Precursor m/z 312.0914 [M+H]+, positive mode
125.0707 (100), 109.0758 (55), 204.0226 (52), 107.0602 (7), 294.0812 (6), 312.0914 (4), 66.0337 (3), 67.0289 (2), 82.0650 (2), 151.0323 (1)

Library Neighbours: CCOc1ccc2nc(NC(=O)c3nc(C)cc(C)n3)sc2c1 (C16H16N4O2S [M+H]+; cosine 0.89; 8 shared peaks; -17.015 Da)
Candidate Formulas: C15H13N5OS (+0.1 ppm), C7H15ClFN9S (-0.8 ppm), C13H15FN3O3P (+2.0 ppm), C10H13F4N5S (+4.3 ppm); 24 CHNOPSFCl formulas within 5 ppm
Formula: C15H13N5OS
Precursor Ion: C15H14N5OS+
Fragments: 294.0812 C15H12N5S+; 204.0226 C9H6N3OS+; 109.0758 C6H9N2+; 107.0602 C6H7N2+
Neutral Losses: H2O (water) to 294.0812
Smiles: Cc1cc(C)nc(C(=O)Nc2nc(-c3ccccn3)cs2)n1
Instrument: Orbitrap ID-X
Collision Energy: 45% (normalized)
